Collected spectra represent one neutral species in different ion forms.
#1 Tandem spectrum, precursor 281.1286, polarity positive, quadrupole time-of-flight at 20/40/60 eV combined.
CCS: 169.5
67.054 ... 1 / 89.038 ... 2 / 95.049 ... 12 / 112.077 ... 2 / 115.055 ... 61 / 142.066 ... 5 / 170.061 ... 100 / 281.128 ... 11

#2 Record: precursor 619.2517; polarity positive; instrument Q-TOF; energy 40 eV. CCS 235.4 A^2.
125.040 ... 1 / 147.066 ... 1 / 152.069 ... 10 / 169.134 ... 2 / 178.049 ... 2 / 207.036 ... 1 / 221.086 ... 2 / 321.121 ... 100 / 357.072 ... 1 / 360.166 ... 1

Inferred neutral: 298.1319 from 281.1286 as [M+H-H2O]+, 298.1312 from 619.2517 as [2M+Na]+
Anyone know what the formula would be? C17H18N2O3. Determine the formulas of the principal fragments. from the [M+H-H2O]+ precursor, 170.061 C11H8NO+, 142.066 C10H8N+, 95.049 C6H7O+. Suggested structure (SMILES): O=C(NC1CCCC1C(=O)O)c1ccc(-c2ccccc2)[nH]1. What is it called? rac-(1R,2S)-2-(5-phenyl-1H-pyrrole-2-amido)cyclopentane-1-carboxylic acid.
